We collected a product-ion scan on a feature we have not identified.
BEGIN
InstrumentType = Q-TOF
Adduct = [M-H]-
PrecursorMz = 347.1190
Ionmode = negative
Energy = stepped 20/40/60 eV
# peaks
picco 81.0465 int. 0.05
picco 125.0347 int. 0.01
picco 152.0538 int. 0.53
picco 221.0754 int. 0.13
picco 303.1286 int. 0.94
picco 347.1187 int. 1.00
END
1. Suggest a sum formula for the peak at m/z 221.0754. C11H13N2OS-
2. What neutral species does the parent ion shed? CO2 (carbon dioxide) to 303.1286
3. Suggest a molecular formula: C16H20N4O3S
4. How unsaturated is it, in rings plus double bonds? 9
5. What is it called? 5-[(1-{4H,5H,6H,7H,8H-cyclohepta[d][1,3]thiazol-2-yl}ethyl)carbamoyl]-1-methyl-1H-pyrazole-4-carboxylic acid
6. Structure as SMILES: Cn1ncc(C(=O)O)c1C(=O)NC(C)c1nc2c(s1)CCCCC2
